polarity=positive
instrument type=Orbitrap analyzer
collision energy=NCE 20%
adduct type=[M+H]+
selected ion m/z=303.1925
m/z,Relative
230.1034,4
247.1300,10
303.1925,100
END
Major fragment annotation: 247.1300 C11H15N6O+, 230.1034 C11H12N5O+
Which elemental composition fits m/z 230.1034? C11H12N5O+
Deduce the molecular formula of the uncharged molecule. C15H22N6O
How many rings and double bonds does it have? 8
Which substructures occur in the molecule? amide; pyrrolidine; pyrazole; pyrimidine
Which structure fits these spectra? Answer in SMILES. Cn1ncc2c(N3CCC(C(=O)NC(C)(C)C)C3)ncnc21
